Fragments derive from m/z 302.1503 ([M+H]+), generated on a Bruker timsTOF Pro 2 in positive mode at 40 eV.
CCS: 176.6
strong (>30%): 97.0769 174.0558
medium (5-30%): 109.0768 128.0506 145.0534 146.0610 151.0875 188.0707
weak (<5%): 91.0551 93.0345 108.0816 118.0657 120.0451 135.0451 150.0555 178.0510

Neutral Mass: 301.1426
Precursor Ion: C16H20N3O3+
Fragments: 174.0558 C10H8NO2+; 146.0610 C9H8NO+; 97.0769 C5H9N2+
Formula: C16H19N3O3
Rdbe: 9
Groups: ester, amide, methoxy, benzene ring, pyrazole
Smiles: COC(=O)c1cccc(NC(=O)CCn2nc(C)cc2C)c1
Name: methyl 3-[3-(3,5-dimethyl-1H-pyrazol-1-yl)propanamido]benzoate
